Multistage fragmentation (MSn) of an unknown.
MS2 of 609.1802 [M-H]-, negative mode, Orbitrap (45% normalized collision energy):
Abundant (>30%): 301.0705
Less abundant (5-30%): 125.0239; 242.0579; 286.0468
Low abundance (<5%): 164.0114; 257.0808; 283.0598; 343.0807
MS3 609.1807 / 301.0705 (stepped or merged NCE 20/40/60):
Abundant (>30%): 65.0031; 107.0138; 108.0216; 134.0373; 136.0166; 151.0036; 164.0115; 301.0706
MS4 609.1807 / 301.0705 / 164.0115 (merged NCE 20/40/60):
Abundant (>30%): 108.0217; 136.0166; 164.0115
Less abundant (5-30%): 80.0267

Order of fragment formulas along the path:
C28H33O15-, minus C12H20O9 gives C16H13O6-, minus C8H9O2 gives C8H4O4-
Which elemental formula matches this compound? C28H34O15. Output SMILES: O(C1OC(C)C(O)C(O)C1O)C1C(Oc2cc(O)c3c(c2)OC(c2ccc(OC)c(O)c2)CC3=O)OC(CO)C(O)C1O. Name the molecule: Neohesperidin.
